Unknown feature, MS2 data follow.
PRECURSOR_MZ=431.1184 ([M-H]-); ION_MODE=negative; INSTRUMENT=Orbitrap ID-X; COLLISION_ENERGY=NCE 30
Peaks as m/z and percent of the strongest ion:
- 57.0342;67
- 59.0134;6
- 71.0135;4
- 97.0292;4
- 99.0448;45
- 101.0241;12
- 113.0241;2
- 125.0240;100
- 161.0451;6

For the [M-H]- case the neutral comes to 431.1184 + 1.0073 = 432.1257 Da.
Candidate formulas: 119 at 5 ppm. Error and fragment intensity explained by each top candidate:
C17H19F3N4O6 0.0 ppm, 100%
C12H25N4O11P -0.2 ppm, 100%
C13H25ClN4O10 -0.6 ppm, 100%
C15H16N10O6 +0.6 ppm, 100%
C18H24O12 -2.5 ppm, 100%
Parsimony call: C18H24O12 (-2.5 ppm, RDBE 7) beats C15H16N10O6, which covers the fragments equally but needs more heteroatom kinds.
Observed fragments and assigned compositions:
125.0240 C6H5O3-, loss of C12H18O9
101.0241 C4H5O3-, loss of C14H18O9
99.0448 C5H7O2-, loss of C13H16O10
59.0134 C2H3O2-, loss of C16H20O10; acetate or sugar cross-ring ion
57.0342 C3H5O-, loss of C15H18O11
Substructures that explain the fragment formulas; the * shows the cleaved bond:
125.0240 *Oc1c(C)occc1=O
101.0241 *C(C)(O)CC(=O)O
59.0134 *CC(=O)O
Thus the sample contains Licoagroside B (C18H24O12), drawn as Cc1occc(=O)c1OC1OC(COC(=O)CC(C)(O)CC(=O)O)C(O)C(O)C1O.
So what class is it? Lipids and lipid-like molecules > Saccharolipids
Which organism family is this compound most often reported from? Fabaceae
